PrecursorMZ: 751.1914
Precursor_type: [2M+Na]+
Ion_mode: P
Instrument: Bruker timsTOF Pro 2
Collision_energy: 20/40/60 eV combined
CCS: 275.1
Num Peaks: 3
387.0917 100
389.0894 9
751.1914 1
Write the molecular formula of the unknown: C18H21ClN2O2S.
